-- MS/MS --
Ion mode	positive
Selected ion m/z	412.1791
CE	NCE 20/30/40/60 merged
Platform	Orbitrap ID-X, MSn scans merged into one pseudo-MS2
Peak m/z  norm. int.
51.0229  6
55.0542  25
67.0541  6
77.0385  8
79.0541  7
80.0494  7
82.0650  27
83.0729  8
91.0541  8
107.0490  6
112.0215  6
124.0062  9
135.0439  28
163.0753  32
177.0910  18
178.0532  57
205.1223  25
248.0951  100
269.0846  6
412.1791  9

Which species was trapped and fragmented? [M+H]+
Which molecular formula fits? C20H29NO6S
What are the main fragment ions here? 248.0951 C10H18NO4S+; 178.0532 C6H12NO3S+; 163.0753 C10H11O2+
Annotated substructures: ester; methoxy; sulfonamide; benzene ring; piperidine
Structure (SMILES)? COC(=O)C1CCN(S(=O)(=O)CCCOc2cccc3c2OC(C)(C)C3)CC1
